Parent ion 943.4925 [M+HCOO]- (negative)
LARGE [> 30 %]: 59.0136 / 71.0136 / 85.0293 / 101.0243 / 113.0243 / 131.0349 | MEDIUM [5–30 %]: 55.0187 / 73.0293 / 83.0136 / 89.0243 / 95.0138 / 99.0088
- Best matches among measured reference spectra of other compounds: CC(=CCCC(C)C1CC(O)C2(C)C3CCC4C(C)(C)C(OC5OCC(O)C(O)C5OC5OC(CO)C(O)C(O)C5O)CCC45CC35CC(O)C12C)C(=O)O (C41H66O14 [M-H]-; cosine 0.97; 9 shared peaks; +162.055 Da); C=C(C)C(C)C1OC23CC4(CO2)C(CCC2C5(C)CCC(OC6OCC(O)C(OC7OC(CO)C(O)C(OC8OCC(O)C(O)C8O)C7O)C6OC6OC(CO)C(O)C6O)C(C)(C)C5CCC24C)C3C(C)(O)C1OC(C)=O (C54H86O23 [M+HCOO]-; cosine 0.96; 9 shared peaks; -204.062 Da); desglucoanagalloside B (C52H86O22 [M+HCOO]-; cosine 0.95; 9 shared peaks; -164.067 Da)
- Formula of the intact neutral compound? C46H74O17
- Which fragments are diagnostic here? 113.0243 = hexuronic-acid or hexose ring fragment, 59.0136 = acetate or sugar cross-ring ion
- What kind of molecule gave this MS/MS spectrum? Lipids and lipid-like molecules / Prenol lipids
- 2D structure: C1OC23CC14C(CCC1C5(C)CCC(OC6OCC(O)C(OC7OC(CO)C(O)C(O)C7O)C6OC6OC(CO)C(O)C6O)C(C)(C)C5CCC14C)C2C(C)(O)C(C=C(C)C)CO3
- Best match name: Bacopasaponin C
- Which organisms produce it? Bacopa monnieri, Bacopa crenata
- Instrument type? Orbitrap ID-X
- Energy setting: NCE 60
